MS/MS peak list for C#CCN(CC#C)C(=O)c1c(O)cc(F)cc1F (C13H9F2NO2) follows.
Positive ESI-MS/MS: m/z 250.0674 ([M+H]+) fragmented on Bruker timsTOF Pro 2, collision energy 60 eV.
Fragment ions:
**large (above 30% of base peak)** 101.0203 [C5H3F2+], 114.0280 [C6H4F2+], 157.0105 [C7H3F2O2+]
**medium (5-30%)** 75.0043, 113.0201 [C6H3F2+], 120.0249, 127.0362, 136.0208, 140.0312 [C7H4F2N+], 141.0156 [C7H3F2O+], 156.0269 [C7H4F2NO+], 168.0267 [C8H4F2NO+]
